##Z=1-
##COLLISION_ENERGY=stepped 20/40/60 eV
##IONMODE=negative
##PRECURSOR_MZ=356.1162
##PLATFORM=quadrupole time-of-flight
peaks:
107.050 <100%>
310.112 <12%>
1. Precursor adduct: [M+HCOO]-
2. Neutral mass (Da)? 311.1191
3. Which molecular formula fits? C15H21NO4S
4. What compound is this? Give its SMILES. Cc1cccc(OCCNC(=O)CC2CCS(=O)(=O)C2)c1
